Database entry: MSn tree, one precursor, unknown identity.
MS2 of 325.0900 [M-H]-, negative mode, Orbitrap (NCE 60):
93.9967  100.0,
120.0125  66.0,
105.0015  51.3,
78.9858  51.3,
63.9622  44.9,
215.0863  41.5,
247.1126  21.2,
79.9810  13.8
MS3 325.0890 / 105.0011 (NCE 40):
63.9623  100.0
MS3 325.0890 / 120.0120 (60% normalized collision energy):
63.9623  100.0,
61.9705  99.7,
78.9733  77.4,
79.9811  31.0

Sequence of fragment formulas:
C11H21N2O5S2-, minus C8H16N2O3S gives C3H5O2S-
C11H21N2O5S2-, minus C8H15NO3S gives C3H6NO2S-
1. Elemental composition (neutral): C11H22N2O5S2
2. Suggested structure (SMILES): O=S(C)(=O)N1CCC(CNS(=O)(=O)C2CC2)(OC)CC1
